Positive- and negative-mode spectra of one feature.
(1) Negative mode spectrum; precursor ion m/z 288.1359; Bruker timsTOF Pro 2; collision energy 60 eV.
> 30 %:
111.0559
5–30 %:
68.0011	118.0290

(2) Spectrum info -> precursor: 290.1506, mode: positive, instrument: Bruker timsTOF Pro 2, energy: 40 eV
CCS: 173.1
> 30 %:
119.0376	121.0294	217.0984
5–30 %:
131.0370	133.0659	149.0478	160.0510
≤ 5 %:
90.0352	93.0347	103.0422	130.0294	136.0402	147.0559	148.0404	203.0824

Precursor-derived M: 289.1432 from 288.1359 as [M-H]-; 289.1433 from 290.1506 as [M+H]+.
Suggest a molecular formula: C15H19N3O3. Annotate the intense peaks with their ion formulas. from the [M+H]+ precursor, 203.0824 C11H11N2O2+; 160.0510 C8H6N3O+; 147.0559 C8H7N2O+; 133.0659 C9H9O+; 93.0347 C6H5O+. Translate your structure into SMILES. CC(C)Oc1ccc(-c2nonc2NC(=O)C(C)C)cc1. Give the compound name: 2-methyl-N-{4-[4-(propan-2-yloxy)phenyl]-1,2,5-oxadiazol-3-yl}propanamide.
